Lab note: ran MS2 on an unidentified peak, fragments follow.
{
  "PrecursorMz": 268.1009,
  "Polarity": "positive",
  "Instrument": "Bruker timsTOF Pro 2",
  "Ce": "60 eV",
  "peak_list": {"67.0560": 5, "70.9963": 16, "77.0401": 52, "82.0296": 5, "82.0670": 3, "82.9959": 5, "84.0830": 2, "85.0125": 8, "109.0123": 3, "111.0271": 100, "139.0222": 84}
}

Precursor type [M+H]+; M(neutral) = 268.1009 - 1.0073 = 267.0936 Da.
Q: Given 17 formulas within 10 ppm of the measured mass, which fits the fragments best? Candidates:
C8H12F3N5O2 -2.6 ppm, 100%
C13H17NO3S +2.7 ppm, 100%
C7H18N5O2PS +6.5 ppm, 100%
C11H14FN5S -6.6 ppm, 100%
C13H17NO3S or C8H12F3N5O2? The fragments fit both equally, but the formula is C13H17NO3S (+2.7 ppm, RDBE 6).
Major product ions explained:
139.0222 C7H7OS+, loss of C6H11NO2
111.0271 C6H7S+, loss of C7H11NO3
82.0296 C4H4NO+, loss of C9H14O2S
77.0401 C6H5+, loss of C7H13NO3S
67.0560 C5H7+, loss of C8H11NO3S
Matched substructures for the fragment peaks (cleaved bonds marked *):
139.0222 *C(=O)c1cc(C)sc1C
111.0271 *c1cc(C)sc1C
Structure: Cc1cc(C(=O)N2CCC(C(=O)O)CC2)c(C)s1 (C13H17NO3S).
